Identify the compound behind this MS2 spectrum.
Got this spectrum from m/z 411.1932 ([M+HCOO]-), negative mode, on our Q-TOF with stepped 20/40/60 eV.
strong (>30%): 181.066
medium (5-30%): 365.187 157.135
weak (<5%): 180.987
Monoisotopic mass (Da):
366.1943
Precursor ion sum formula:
C23H27N2O5-
Which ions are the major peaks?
365.187 C22H25N2O3-, 181.066 C13H9O-, 157.135 C8H17N2O-
What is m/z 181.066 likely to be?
C13H9O-
From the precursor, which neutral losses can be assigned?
CH2O2 (formic acid from the adduct) to 365.187
Proposed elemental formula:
C22H26N2O3
double_bond_equivalents:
11
Which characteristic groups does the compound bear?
amide; benzene ring
Top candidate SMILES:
CCN(CC(=O)NC(C)(C)C)C(=O)C1c2ccccc2Oc2ccccc21
